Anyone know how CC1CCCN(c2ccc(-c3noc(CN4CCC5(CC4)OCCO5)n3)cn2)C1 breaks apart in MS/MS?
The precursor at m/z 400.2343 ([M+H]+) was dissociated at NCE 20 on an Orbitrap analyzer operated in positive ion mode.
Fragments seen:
strong (>30%): 156.1019 [C8H14NO2+] 400.2343 [C21H30N5O3+]
medium (5-30%): 202.1340 286.1669 [C15H20N5O+]
